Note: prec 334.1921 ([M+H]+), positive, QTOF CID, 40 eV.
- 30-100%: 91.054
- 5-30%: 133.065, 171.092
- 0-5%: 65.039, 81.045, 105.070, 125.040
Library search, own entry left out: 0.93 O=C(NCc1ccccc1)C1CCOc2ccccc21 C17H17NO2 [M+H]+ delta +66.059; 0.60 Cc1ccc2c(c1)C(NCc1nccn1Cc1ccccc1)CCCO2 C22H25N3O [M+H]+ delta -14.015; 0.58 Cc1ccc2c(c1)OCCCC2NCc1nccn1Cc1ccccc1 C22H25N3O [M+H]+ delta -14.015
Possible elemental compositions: C18H24FN3O2 (-1.3 ppm), C21H23N3O (+2.1 ppm), C19H28NO2P (-2.8 ppm), C14H20FN9 (+6.8 ppm); 26 CHNOPSFCl formulas within 10 ppm
What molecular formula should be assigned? C21H23N3O
Annotate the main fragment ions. 171.092 C11H11N2+, 133.065 C9H9O+, 105.070 C8H9+, 91.054 C7H7+
Structurally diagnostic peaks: 91.054 = benzyl/tropylium
What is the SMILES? Cc1ccc(C(=O)N(C)Cc2cnn(Cc3ccccc3)c2)cc1C
